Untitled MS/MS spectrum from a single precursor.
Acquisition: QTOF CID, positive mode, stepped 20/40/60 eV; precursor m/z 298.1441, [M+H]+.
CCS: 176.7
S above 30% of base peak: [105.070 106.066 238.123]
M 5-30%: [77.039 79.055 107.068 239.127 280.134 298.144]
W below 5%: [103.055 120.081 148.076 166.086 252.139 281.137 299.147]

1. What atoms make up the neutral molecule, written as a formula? C18H19NO3
2. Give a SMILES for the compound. Cc1ccc(CC(=O)Nc2ccc(CCC(=O)O)cc2)cc1
